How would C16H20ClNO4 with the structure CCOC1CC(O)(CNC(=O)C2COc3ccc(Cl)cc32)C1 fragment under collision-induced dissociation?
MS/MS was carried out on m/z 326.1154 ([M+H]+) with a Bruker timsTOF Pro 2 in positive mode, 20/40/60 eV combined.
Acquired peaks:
m/z | Height %
67.0421 | 7
82.0655 | 100
84.0815 | 5
89.0393 | 7
125.0162 | 74
128.1080 | 28
153.0108 | 40
262.0630 | 15
308.1039 | 8
Collision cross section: 175.8
